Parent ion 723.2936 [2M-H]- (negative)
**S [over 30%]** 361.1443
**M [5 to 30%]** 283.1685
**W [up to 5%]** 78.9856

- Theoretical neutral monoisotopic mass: 362.1512
- Formula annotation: C15H26N2O6S
- Proposed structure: CS(=O)(=O)N(CC(=O)O)CC1CN(C(=O)C2CCCCC2)CCO1
- MS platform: Bruker timsTOF Pro 2
- Energy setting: 40 eV
- Collision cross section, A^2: 257.9
